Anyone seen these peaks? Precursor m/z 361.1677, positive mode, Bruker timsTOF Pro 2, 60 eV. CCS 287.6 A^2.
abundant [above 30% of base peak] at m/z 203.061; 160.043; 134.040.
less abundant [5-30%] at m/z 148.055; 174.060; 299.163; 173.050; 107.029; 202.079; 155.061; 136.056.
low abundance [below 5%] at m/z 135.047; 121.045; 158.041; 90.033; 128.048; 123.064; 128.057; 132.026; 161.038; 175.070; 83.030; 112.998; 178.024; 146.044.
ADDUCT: [M+H]+
FORMULA: C18H21FN4O3
PRECURSOR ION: C18H22FN4O3+
GROUPS: amide, carbamate, benzene ring, pyrazole, aryl fluoride
NAME: 1-[1-(4-fluorophenyl)-5-methyl-1H-pyrazole-3-carbonyl]azetidin-3-yl N-(propan-2-yl)carbamate
SMILES: c1c(C(=O)N2CC(OC(=O)NC(C)C)C2)nn(-c2ccc(F)cc2)c1C
